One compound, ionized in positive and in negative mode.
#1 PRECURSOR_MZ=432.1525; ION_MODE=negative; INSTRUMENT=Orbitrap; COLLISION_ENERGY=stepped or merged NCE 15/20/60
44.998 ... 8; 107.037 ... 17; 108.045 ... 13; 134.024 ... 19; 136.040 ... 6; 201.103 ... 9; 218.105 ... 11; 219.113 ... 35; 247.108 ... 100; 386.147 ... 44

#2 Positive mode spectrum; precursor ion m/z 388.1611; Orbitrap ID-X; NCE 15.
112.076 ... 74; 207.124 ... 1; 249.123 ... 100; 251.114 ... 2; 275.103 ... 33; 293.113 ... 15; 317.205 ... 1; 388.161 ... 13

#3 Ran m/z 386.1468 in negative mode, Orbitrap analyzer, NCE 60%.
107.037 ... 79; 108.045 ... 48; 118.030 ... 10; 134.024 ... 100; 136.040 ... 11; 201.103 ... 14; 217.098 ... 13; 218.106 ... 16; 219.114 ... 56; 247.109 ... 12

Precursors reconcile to 387.1543 from 432.1525 as [M+HCOO]-, 387.1538 from 388.1611 as [M+H]+, 387.1541 from 386.1468 as [M-H]-.
Which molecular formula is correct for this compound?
C18H21N5O5
Assigned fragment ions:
from the [M+HCOO]- precursor, 386.147 C18H20N5O5-, 247.108 C13H15N2O3-, 219.113 C12H15N2O2-, 134.024 C7H4NO2-, 108.045 C6H6NO-
SMILES:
Cc1noc(CNC(=O)N2CCC(C(=O)Nc3ccc4c(c3)OCO4)CC2)n1
